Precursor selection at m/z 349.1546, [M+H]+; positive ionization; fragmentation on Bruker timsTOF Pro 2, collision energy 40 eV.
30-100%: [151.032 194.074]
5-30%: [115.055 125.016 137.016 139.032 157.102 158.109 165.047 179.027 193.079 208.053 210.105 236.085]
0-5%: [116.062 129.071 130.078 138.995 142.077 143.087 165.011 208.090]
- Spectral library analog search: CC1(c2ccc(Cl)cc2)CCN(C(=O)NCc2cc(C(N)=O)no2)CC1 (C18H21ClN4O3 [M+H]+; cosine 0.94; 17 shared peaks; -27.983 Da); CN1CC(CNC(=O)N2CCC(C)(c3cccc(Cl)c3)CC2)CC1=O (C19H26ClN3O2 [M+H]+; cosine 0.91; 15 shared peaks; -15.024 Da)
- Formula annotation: C16H21ClN6O
- Major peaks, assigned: 194.074 C11H13ClN+; 165.047 C10H10Cl+; 151.032 C9H8Cl+
- Substructure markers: 125.016 = chlorobenzyl
- Key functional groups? urea, benzene ring, piperidine, aryl chloride
- Canonical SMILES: Cn1nnc(CNC(=O)N2CCC(C)(c3ccc(Cl)cc3)CC2)n1
- Common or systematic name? 4-(4-chlorophenyl)-4-methyl-N-[(2-methyl-2H-1,2,3,4-tetrazol-5-yl)methyl]piperidine-1-carboxamide
